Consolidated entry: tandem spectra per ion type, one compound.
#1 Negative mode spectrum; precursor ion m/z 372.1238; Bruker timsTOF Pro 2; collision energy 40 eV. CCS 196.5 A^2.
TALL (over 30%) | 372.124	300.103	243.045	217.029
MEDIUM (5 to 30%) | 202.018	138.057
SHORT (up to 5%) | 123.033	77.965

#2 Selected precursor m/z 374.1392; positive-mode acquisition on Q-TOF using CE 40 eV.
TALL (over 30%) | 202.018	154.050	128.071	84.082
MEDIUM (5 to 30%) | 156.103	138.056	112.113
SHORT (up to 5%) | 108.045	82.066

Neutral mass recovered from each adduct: 373.1311 from 372.1238 as [M-H]-, 373.1319 from 374.1392 as [M+H]+.
{"formula": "C15H23N3O6S", "fragments": "from the [M+H]+ precursor, 202.018 C7H8NO4S+; 138.056 C7H8NO2+; 128.071 C6H10NO2+; 112.113 C7H14N+; 84.082 C5H10N+", "smiles": "CCOC(=O)N1CCC(NS(=O)(=O)c2cc(C(=O)OC)n(C)c2)CC1", "name": "ethyl 4-[5-(methoxycarbonyl)-1-methyl-1H-pyrrole-3-sulfonamido]piperidine-1-carboxylate"}
